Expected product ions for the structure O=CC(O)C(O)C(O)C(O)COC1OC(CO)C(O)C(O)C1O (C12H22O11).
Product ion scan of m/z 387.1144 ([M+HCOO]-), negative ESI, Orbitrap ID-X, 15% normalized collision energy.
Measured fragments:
strong (>30%): 179.0560 [C6H11O6-]
medium (5-30%): 89.0244 [C3H5O3-] 101.0244 [C4H5O3-] 161.0456 [C6H9O5-] 221.0664 [C8H13O7-] 341.1077 [C12H21O11-]
weak (<5%): 113.0246 [C5H5O3-] 119.0351 [C4H7O4-] 143.0351 [C6H7O4-] 281.0874 [C10H17O9-] 323.0971 [C12H19O10-]
